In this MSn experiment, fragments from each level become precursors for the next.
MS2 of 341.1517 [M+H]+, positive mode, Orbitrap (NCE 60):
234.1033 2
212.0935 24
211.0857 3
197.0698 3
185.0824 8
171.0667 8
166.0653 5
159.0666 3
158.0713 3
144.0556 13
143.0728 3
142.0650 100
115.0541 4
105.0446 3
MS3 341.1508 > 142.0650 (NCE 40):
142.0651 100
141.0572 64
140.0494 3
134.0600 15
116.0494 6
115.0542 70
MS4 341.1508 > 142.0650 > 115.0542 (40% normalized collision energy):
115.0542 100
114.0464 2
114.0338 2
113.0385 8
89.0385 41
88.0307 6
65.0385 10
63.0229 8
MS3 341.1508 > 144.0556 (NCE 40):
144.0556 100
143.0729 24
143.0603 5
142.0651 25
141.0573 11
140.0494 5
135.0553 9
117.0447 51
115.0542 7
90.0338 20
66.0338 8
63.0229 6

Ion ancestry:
C20H17N6+ -(C10H9N5)-> C10H8N+ -(CHN)-> C9H7+
What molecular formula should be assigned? C20H16N6
What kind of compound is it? Organoheterocyclic compounds > Quinolines and derivatives
Report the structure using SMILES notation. Cn1cc(-c2ccc3ncc(Cc4ccc5ncccc5c4)n3n2)cn1
Structure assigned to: NVP-BVU972
